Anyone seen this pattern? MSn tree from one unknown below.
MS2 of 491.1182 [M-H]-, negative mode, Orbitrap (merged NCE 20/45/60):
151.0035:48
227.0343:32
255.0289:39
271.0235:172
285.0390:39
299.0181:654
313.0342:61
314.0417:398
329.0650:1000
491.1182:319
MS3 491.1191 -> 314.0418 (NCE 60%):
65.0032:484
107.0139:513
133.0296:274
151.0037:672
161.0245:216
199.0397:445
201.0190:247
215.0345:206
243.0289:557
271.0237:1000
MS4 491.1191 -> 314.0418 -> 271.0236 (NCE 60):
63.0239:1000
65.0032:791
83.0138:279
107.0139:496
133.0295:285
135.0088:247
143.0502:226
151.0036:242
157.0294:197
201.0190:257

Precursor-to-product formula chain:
C23H23O12- -(C7H13O5)-> C16H10O7- -(C2H3O)-> C14H7O6-
1. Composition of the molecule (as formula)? C23H24O12
2. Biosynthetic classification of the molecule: Shikimates and Phenylpropanoids; Flavonoids; Flavones
3. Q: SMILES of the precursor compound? c12cc(O)cc(OC3OC(CO)C(O)C(O)C3O)c1c(=O)cc(-c1cc(OC)c(O)c(OC)c1)o2
4. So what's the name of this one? Tricin 5-glucoside
5. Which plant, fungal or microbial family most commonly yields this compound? Poaceae
